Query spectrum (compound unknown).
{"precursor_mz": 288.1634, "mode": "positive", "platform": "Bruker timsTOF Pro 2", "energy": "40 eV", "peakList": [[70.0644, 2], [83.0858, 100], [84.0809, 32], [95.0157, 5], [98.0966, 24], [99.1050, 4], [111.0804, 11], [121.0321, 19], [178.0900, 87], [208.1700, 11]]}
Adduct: [M+H]+
Provide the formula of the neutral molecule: C14H25NO3S
Propose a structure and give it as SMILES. CC(CS(C)(=O)=O)N(C(=O)CC1CCCC1)C1CC1
Structure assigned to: 2-cyclopentyl-N-cyclopropyl-N-(1-methanesulfonylpropan-2-yl)acetamide
